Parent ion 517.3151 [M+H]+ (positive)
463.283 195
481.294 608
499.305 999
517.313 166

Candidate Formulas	C30H44O7 (-1.7 ppm), C26H46ClFN4OS (+2.6 ppm), C25H48Cl2F2N2O2 (+3.4 ppm); 78 CHNOPSFCl formulas within 5 ppm
Formula	C30H44O7
Neutral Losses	H2O (water) to 499.305; H4O2 (two waters) to 481.294
Class	Lipids and lipid-like molecules / Prenol lipids
Groups	carboxylic acid, ketone, alcohol, steroid-type tetracycle
Smiles	CC(CC(=O)CC(C)C1CC(=O)C2(C)C3=C(C(=O)CC12C)C1(C)CCC(O)C(C)(C)C1CC3O)C(=O)O
Name	Ganoderic acid B
Main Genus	Ganoderma
Instrument	Orbitrap ID-X
Collision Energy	NCE 15
